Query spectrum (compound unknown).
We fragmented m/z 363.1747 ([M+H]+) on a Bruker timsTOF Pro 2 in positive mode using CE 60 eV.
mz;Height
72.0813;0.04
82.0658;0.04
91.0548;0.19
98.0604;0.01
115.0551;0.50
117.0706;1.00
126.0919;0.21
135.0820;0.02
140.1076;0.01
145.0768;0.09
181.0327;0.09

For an [M+H]+ ion, the uncharged species has mass 363.1747 - 1.0073 = 362.1674 Da.
Of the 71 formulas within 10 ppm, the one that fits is C19H26N2O3S (+2.8 ppm, RDBE 8).
Fragments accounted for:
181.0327 C9H9O2S+, loss of C10H18N2O
126.0919 C7H12NO+, loss of C12H15NO2S
117.0706 C9H9+, loss of C10H18N2O3S
115.0551 C9H7+, loss of C10H20N2O3S
91.0548 C7H7+, loss of C12H20N2O3S; benzyl/tropylium
82.0658 C5H8N+, loss of C14H19NO3S
72.0813 C4H10N+, loss of C15H17NO3S
All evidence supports C19H26N2O3S with the connectivity O=C(C1CCN(S(=O)(=O)c2ccc3c(c2)CCC3)CC1)N1CCCC1.
